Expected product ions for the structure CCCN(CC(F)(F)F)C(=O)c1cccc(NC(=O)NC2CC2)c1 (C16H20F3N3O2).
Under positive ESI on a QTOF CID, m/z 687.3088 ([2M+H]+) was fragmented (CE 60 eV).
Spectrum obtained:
INTENSE (above 30% of base peak):
287.1006 [C13H14F3N2O2+]
MODERATE (5-30%):
146.0236 [C8H4NO2+]	225.0468 [C10H7F2N2O2+]	344.1584 [C16H21F3N3O2+]
FAINT (below 5%):
92.0497 [C6H6N+]	120.0451	160.0769	163.1239
CCS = 251.1
